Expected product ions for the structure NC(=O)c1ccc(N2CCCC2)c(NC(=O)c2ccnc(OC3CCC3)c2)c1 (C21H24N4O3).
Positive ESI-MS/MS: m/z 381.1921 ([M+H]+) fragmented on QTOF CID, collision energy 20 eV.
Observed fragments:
{(309.1372, 4) (C17H17N4O2+);(310.1201, 69) (C17H16N3O3+);(327.1460, 42) (C17H19N4O3+);(328.1436, 2) (C21H18N3O+);(338.1843, 8) (C20H24N3O2+);(363.1829, 4) (C21H23N4O2+);(364.1670, 20) (C21H22N3O3+);(381.1937, 100) (C21H25N4O3+)}
